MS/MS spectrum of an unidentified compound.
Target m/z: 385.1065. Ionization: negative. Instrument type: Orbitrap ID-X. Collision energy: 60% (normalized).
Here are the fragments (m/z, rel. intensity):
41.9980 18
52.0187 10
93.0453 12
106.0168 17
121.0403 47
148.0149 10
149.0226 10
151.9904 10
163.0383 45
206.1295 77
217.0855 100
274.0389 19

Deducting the [M-H]- adduct from the precursor gives 385.1065 + 1.0073 = 386.1138 Da.
79 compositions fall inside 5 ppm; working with C19H19ClN4O3 (-2.1 ppm; RDBE 12).
The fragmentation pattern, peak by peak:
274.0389 C13H9ClN3O2-, loss of C6H9NO
52.0187 C3H2N-, loss of C16H16ClN3O3
41.9980 CNO-, loss of C18H18ClN3O2; cyanate
Here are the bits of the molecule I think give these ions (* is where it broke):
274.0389 *c1cn(C)c2c(=O)n(-c3ccc(Cl)cc3)c(=O)[nH]c12
Structure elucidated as Cn1cc(C(=O)NC2CCCC2)c2[nH]c(=O)n(-c3ccc(Cl)cc3)c(=O)c21; its formula is C19H19ClN4O3.
